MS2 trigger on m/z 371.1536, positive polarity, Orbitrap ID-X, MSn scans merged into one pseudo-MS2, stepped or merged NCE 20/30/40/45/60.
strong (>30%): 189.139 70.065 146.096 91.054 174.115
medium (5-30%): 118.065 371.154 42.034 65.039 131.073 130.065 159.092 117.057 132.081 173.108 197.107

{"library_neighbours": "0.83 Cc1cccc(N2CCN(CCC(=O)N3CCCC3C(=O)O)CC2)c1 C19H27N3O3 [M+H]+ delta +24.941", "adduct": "[M+H]+", "formula": "C19H22N4O2S", "groups": "tertiary amine, aniline nitrogen, sulfonamide, benzene ring, piperazine", "smiles": "Cc1ccccc1N1CCN(CC2=NS(=O)(=O)c3ccccc3N2)CC1", "name": "3-{[4-(2-methylphenyl)piperazin-1-yl]methyl}-2H-1lambda6,2,4-benzothiadiazine-1,1-dione"}
